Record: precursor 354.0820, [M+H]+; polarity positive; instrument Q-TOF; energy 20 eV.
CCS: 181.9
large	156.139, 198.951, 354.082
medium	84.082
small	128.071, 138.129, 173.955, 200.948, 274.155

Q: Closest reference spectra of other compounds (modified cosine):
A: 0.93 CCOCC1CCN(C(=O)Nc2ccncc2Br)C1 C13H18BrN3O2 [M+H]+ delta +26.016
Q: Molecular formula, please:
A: C15H20BrN3O2
Q: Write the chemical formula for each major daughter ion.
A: 198.951 C6H4BrN2O+, 156.139 C9H18NO+, 84.082 C5H10N+
Q: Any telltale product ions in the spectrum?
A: 84.082 = tetrahydropyridinium (piperidine type)
Q: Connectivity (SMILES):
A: O=C(Nc1ccncc1Br)N1CCC(OC2CCC2)CC1
Q: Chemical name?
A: N-(3-bromopyridin-4-yl)-4-cyclobutoxypiperidine-1-carboxamide
